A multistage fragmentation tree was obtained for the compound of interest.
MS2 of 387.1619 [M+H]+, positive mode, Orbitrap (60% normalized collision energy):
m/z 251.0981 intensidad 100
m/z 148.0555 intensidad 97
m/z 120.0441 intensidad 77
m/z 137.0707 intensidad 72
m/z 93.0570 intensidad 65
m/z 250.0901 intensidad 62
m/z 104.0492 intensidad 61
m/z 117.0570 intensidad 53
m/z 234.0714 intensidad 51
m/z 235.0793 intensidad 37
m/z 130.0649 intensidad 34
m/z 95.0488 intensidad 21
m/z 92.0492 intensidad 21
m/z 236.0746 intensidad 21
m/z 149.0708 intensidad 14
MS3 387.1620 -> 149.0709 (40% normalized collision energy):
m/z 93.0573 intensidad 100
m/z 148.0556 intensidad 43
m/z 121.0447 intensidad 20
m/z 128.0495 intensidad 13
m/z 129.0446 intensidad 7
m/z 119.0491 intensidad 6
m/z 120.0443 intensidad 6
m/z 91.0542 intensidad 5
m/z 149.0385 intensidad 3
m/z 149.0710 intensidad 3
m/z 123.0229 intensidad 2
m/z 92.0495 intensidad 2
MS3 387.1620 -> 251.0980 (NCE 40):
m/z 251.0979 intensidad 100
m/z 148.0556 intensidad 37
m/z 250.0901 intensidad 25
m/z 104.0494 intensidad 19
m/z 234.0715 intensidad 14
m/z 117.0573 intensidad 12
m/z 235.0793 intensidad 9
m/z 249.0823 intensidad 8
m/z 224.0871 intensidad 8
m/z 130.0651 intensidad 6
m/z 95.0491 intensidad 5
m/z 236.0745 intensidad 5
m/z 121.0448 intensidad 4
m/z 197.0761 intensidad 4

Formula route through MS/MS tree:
C23H20FN4O+ -(C15H11FN2)-> C8H9N2O+
C23H20FN4O+ -(C7H8N2O)-> C16H12FN2+
Formula	C23H19FN4O
Smiles	O=C(Cc1cccnc1)NCc1cn(-c2ccccc2)nc1-c1ccc(F)cc1
